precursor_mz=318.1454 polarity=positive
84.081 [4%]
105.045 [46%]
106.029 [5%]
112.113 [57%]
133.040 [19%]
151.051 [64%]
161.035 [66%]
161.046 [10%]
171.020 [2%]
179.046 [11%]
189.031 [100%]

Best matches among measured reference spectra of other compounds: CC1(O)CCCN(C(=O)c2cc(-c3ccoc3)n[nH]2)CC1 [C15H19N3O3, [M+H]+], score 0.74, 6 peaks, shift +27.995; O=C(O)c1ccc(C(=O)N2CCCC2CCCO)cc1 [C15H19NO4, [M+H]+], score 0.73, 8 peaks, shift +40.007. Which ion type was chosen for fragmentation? [M+H]+. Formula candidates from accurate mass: C11H22F3N3O2S (-1.1 ppm), C16H19N3O4 (+1.8 ppm), C17H15N7 (-2.4 ppm); 20 CHNOPSFCl formulas within 5 ppm. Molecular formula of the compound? C16H19N3O4. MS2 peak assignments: 189.031 C9H5N2O3+; 161.035 C8H5N2O2+; 133.040 C7H5N2O+; 112.113 C7H14N+; 84.081 C5H10N+. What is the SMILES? CC(C)(O)C1CCCN1C(=O)c1ccc2[nH]c(=O)c(=O)[nH]c2c1. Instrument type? Orbitrap ID-X. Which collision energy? 60% (normalized).
